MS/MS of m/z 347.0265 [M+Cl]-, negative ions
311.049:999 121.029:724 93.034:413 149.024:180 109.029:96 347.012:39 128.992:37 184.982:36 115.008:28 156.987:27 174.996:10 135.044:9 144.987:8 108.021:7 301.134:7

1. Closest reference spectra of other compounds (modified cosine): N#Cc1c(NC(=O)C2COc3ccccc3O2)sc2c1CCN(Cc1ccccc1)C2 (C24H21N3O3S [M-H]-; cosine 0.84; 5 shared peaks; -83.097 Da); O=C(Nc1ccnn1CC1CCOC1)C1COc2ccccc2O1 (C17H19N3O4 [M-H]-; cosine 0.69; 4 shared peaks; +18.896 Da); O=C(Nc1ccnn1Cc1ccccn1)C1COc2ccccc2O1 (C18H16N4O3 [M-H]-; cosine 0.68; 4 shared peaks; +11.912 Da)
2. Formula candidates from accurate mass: C9H17F4O3PS (-0.4 ppm), C16H12N2O3S (+0.8 ppm), C6H16ClF2N4O4P (+1.7 ppm), C10H15Cl2FN4O2 (+4.8 ppm); 41 CHNOPSFCl formulas within 5 ppm
3. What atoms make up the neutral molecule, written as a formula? C16H12N2O3S
4. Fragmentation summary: 311.049 C16H11N2O3S-; 184.982 C9HN2OS-; 149.024 C8H5O3-; 109.029 C6H5O2-; 93.034 C6H5O-
5. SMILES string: O=C(Nc1ccc2ncsc2c1)C1COc2ccccc2O1
6. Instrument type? Orbitrap ID-X
7. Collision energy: merged NCE 15/20/60
